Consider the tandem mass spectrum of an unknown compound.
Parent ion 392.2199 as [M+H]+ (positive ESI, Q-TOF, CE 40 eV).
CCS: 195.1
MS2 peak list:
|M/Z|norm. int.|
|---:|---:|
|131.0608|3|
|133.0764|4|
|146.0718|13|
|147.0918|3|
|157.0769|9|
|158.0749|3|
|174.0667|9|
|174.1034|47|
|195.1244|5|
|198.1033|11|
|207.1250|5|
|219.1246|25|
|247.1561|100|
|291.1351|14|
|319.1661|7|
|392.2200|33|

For [M+H]+ the neutral molecule weighs 392.2199 - 1.0073 = 391.2126.
Mass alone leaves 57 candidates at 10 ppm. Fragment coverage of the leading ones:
C21H25N7O +1.4 ppm, 99%
C18H26FN7O2 -1.5 ppm, 92%
C19H30N5O2P -2.8 ppm, 91%
C20H30ClN5O -3.2 ppm, 91%
C20H29N3O5 +4.9 ppm, 99%
C21H25N7O and C20H29N3O5 explain the fragments about equally well. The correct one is C21H25N7O (+1.4 ppm, RDBE 13).
Sub-formulas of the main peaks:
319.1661 C18H19N6+, loss of C3H7NO
291.1351 C16H15N6+, loss of C5H11NO
247.1561 C13H19N4O+, loss of C8H7N3
219.1246 C11H15N4O+, loss of C10H11N3
198.1033 C12H12N3+, loss of C9H14N4O
174.1034 C10H12N3+, loss of C11H14N4O
174.0667 C9H8N3O+, loss of C12H18N4
157.0769 C10H9N2+, loss of C11H17N5O
146.0718 C8H8N3+, loss of C13H18N4O
Fragments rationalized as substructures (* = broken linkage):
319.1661 *c1nc(C)c(C)c(N2CCC(Nc3ccnc4ncccc34)C2)n1
247.1561 *C1CCN(c2nc(C(=O)N(C)C)nc(C)c2C)C1
198.1033 *CCC(C*)Nc1ccnc2ncccc12
174.1034 *c1nc(C)c(C)c(N2CCC(*)C2)n1
With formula C21H25N7O, the structure that explains the spectrum is Cc1nc(C(=O)N(C)C)nc(N2CCC(Nc3ccnc4ncccc34)C2)c1C.
